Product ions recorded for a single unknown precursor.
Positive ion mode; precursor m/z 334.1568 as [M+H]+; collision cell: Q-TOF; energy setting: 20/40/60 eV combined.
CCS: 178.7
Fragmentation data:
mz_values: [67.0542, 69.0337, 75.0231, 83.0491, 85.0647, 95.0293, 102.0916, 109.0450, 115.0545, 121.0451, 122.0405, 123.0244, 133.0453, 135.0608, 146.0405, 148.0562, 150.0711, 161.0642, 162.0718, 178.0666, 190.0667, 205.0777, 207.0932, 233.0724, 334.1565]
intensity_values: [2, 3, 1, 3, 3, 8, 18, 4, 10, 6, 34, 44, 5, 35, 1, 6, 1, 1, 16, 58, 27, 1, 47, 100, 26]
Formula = C17H20FN3O3
Smiles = O=C(NCCc1coc(-c2ccc(F)cc2)n1)NCC1CCOC1
Name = 3-{2-[2-(4-fluorophenyl)-1,3-oxazol-4-yl]ethyl}-1-[(oxolan-3-yl)methyl]urea
